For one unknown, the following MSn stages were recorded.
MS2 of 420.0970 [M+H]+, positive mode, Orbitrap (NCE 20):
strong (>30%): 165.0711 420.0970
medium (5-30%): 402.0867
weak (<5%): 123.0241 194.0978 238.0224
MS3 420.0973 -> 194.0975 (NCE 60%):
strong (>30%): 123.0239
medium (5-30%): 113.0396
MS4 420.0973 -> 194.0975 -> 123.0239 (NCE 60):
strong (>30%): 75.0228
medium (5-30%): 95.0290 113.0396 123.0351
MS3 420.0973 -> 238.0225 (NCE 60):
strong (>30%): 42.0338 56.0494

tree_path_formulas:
C21H24BrFNO2+ -(C10H11BrO)-> C11H13FNO+ -(C4H9N)-> C7H4FO+
C21H24BrFNO2+ -(C10H11FO2)-> C11H13BrN+
{"formula": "C21H23BrFNO2", "class": "Organooxygen compounds / Carbonyl compounds", "name": "bromperidol", "smiles": "C(=O)(CCCN1CCC(O)(c2ccc(Br)cc2)CC1)c1ccc(F)cc1"}
